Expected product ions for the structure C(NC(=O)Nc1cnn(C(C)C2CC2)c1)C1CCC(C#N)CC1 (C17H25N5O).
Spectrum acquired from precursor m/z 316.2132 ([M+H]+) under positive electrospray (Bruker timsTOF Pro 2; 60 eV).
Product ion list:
<peaks>
> (67.0551) 70 "C5H7+"
> (69.0707) 55 "C5H9+"
> (77.0397) 38 "C6H5+"
> (81.0706) 46 "C6H9+"
> (82.0405) 131 "C3H4N3+"
> (84.0565) 266 "C3H6N3+"
> (95.0864) 287 "C7H11+"
> (110.0354) 1000 "C4H4N3O+"
</peaks>
